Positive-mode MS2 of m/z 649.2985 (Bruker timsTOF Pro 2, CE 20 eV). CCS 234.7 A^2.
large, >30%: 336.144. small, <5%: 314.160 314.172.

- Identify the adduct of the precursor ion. [2M+Na]+
- Write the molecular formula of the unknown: C16H19N5O2
